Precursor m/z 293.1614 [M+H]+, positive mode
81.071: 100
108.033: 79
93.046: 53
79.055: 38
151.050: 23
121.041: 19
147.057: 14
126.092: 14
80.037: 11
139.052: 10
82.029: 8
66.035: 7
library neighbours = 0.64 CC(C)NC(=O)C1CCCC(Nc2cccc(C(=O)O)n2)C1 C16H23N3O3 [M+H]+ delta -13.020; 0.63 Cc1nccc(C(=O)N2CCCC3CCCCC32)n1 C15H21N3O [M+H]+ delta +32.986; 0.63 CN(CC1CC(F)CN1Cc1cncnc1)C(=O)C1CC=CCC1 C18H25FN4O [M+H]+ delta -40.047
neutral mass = 292.1535
formula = C14H20N4O3
fragments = 151.050 C7H7N2O2+; 147.057 C8H7N2O+; 126.092 C7H12NO+; 121.041 C6H5N2O+; 108.033 C5H4N2O+; 93.046 C5H5N2+; 81.071 C6H9+; 79.055 C6H7+
smiles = COc1ncc(NC(=O)C2CCCC(N)C2)cc1C(N)=O
instrument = Bruker timsTOF Pro 2
collision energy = 60 eV
ccs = 177.8
